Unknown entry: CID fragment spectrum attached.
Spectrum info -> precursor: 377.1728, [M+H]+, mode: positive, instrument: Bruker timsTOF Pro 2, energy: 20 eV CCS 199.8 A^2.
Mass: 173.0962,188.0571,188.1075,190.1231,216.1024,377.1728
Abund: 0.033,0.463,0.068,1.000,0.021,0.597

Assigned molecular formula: C20H20N6O2. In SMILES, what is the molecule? COc1ccc2c(c1)C1(CC1)CN(C(=O)Nc1cnn(-c3ncccn3)c1)C2.
